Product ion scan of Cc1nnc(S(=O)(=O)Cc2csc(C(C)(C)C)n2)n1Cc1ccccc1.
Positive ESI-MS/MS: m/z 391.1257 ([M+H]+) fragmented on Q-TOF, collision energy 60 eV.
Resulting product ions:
65.0393|0.02
70.9955|0.07
91.0546|1.00
98.0064|0.26
112.0220|0.02
154.0689|0.06
Collision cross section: 189.5
